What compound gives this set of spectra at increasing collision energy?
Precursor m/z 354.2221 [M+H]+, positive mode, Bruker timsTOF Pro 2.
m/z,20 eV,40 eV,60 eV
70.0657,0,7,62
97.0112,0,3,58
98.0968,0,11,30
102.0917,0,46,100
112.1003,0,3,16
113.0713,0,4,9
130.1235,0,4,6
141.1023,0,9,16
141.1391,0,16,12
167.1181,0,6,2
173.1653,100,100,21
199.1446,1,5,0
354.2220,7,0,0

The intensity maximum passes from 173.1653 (C9H21N2O+) at low energy to 102.0917 (C5H12NO+) at high energy.
Fragments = 173.1653 C9H21N2O+; 141.1391 C8H17N2+; 141.1023 C7H13N2O+; 112.1003 C6H12N2+; 102.0917 C5H12NO+; 98.0968 C6H12N+; 70.0657 C4H8N+
Formula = C18H31N3O2S
Smiles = CCC1CN(C(=O)NCC(C)(C)c2cccs2)CCN1CCOC
